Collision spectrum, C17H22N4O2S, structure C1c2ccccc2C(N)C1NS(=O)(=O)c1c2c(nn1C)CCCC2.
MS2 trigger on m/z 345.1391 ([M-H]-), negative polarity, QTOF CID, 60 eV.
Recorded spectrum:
high (over 30%) at m/z 77.966,79.982,135.092,214.066.
mid (5 to 30%) at m/z 106.066,128.050,135.080,136.063,150.103.
low (up to 5%) at m/z 66.036,78.974,91.056,118.065,133.076,136.088,145.077.
CCS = 180.9
